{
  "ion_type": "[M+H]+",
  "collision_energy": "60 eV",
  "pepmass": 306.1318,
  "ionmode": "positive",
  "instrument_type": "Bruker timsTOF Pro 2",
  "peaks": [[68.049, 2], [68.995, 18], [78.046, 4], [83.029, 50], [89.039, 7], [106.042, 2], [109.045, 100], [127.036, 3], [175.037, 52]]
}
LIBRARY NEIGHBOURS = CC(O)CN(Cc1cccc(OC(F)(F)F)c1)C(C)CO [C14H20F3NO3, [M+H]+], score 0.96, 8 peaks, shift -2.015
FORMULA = C14H18F3NO3
FRAGMENTS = 175.037 C8H6F3O+, 89.039 C7H5+, 78.046 C6H6+, 68.995 CF3+
SMILES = c1ccc(CN2CC(OC)CC2CO)cc1OC(F)(F)F
